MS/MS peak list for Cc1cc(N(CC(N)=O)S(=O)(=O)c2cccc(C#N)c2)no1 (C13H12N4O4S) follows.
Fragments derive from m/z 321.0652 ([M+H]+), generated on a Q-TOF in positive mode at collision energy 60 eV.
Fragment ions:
```
• {"mz": 102.035, "int": 1.000} C7H4N+
• {"mz": 75.024, "int": 0.170} C6H3+
• {"mz": 130.041, "int": 0.123}
• {"mz": 111.056, "int": 0.094} C5H7N2O+
• {"mz": 76.019, "int": 0.049}
• {"mz": 74.016, "int": 0.025} C6H2+
```
